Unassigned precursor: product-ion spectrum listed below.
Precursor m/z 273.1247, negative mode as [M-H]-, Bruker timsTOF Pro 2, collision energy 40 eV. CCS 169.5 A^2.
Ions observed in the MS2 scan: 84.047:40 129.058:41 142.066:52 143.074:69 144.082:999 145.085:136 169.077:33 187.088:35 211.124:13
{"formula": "C15H18N2O3", "name": "4-[(4,5-dimethyl-1H-indol-2-yl)formamido]butanoic acid", "smiles": "Cc1ccc2[nH]c(C(=O)NCCCC(=O)O)cc2c1C"}
